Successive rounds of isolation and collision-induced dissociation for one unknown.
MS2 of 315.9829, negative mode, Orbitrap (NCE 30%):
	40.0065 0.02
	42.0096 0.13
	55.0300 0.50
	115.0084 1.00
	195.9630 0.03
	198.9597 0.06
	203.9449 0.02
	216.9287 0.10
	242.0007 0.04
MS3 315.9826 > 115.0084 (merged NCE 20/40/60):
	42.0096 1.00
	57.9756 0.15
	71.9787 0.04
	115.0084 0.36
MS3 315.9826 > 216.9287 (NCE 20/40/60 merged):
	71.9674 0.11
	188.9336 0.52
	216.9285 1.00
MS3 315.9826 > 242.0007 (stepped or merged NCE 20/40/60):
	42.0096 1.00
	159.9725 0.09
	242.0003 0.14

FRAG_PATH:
C10H8Cl2N5OS- -(C8H5Cl2NO)-> C2H3N4S-
C10H8Cl2N5OS- -(C2H5N5)-> C8H3Cl2OS-
Adduct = [M-H]-
Formula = C10H9Cl2N5OS
Smiles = Cn1nnnc1SCC(=O)Nc1ccc(Cl)cc1Cl
Name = N-(2,4-dichlorophenyl)-2-[(1-methyl-1H-tetrazol-5-yl)sulfanyl]acetamide
